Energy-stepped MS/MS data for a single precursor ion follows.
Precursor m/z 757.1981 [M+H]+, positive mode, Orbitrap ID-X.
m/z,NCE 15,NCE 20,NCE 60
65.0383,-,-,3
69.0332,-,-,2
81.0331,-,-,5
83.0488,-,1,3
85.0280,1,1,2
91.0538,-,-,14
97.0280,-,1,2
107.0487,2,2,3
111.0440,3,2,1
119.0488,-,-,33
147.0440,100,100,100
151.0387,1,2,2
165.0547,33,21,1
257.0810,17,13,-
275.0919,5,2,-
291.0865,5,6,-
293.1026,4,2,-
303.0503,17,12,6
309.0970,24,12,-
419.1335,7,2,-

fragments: 309.0970 C15H17O7+, 303.0503 C15H11O7+, 257.0810 C15H13O4+, 165.0547 C9H9O3+, 147.0440 C9H7O2+, 119.0488 C8H7O+, 91.0538 C7H7+
formula: C36H36O18
class: Flavonoids
np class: Shikimates and Phenylpropanoids > Flavonoids > Flavonols
name: Quercetin 3-O-[2''-O-(6'''-O-p-coumaroyl)-b-D-glucopyranosyl]-a-L-rhamnopyranoside
smiles: CC1OC(Oc2c(-c3ccc(O)c(O)c3)oc3cc(O)cc(O)c3c2=O)C(OC2OC(COC(=O)C=Cc3ccc(O)cc3)C(O)C(O)C2O)C(O)C1O
